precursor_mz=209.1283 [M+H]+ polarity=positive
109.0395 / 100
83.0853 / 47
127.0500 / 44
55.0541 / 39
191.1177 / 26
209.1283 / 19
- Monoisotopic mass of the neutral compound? 208.1212
- Formulas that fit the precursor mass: C11H16N2O2 (-0.7 ppm), C6H17ClN6 (+3.4 ppm)
- Formula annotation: C11H16N2O2
- What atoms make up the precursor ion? C11H17N2O2+
- Which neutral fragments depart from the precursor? H2O (water) to 191.1177
- In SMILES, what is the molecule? Cc1cc(C(=O)O)nn1C1CCCCC1
- Instrument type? Orbitrap ID-X
- CE: NCE 30%
